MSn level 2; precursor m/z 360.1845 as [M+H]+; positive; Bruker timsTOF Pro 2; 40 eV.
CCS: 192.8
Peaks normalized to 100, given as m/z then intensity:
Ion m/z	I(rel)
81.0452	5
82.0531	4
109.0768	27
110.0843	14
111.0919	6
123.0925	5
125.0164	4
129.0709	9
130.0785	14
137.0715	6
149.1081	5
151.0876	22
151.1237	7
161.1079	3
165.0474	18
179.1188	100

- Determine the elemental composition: C20H26ClN3O
- Substructures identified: secondary amine; benzene ring; imidazole; aryl chloride
- Best-matching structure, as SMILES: CCn1ccnc1C1OCCCC1NC1CC(c2ccc(Cl)cc2)C1
